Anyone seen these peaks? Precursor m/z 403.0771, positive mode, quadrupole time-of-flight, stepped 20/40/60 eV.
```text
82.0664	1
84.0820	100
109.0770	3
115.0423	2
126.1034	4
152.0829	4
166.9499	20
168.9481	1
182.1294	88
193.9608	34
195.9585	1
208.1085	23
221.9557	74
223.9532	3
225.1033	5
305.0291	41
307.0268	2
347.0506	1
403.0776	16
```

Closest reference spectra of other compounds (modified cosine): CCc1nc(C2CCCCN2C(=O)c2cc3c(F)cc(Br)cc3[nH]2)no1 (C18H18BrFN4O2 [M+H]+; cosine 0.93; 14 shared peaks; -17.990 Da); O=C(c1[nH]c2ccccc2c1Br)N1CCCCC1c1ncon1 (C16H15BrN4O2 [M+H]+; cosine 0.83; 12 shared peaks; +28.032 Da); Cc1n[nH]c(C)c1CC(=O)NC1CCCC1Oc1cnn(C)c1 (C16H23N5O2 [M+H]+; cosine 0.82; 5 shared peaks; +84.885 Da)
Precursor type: [M+H]+
Elemental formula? C18H19BrN4O2
Formula, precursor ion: C18H20BrN4O2+
Annotation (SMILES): CCc1nc(C2CCCCN2C(=O)c2[nH]c3ccccc3c2Br)no1
